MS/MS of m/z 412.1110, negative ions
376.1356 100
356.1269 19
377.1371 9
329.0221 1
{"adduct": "[M+Cl]-", "formula": "C18H21ClFN5O", "smiles": "O=C(CN1CCCC(c2nncn2C2CC2)C1)Nc1cc(Cl)ccc1F", "instrument": "Bruker timsTOF Pro 2", "collision_energy": "20 eV", "ccs": "196.1"}
